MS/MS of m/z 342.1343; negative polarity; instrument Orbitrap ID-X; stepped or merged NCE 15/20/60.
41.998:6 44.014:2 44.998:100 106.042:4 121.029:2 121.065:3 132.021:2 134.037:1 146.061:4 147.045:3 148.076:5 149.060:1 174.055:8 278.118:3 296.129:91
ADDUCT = [M+HCOO]-
CANDIDATE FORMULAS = C8H17F2N7O3 (0.0 ppm), C18H19NO3 (-1.3 ppm), C10H21ClFN5O2 (-2.3 ppm), C11H16FN7O2 (+3.9 ppm); 15 CHNOPSFCl formulas within 5 ppm
FORMULA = C18H19NO3
PRECURSOR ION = C19H20NO5-
SMILES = OC1Cc2ccccc2C1NC(=O)Cc1cccc(OC)c1
